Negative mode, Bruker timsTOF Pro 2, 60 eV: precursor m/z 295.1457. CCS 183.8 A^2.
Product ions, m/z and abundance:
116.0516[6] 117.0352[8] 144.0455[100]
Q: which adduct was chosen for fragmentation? [M-H]-. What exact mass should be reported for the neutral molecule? 296.1525. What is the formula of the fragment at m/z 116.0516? C8H6N-. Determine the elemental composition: C18H20N2O2. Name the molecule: N-[(1-cyclopropylcyclobutyl)methyl]-1-oxo-1,2-dihydroisoquinoline-4-carboxamide. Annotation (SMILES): O=C(NCC1(C2CC2)CCC1)c1c[nH]c(=O)c2ccccc12.
